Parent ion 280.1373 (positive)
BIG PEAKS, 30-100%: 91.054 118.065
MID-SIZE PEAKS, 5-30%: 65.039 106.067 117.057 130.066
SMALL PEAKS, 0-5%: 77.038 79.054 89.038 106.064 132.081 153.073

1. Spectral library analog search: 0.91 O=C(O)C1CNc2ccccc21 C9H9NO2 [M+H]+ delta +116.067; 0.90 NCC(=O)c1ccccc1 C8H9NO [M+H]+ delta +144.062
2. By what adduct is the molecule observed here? [M+H-CH3OH]+
3. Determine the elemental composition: C16H25NO3S
4. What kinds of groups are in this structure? sulfone, methoxy, aniline nitrogen, benzene ring
5. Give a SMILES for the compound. COC(CNc1ccccc1CS(C)(=O)=O)C1CCCC1
6. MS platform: Bruker timsTOF Pro 2
7. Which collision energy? 60 eV
8. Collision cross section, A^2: 165.7
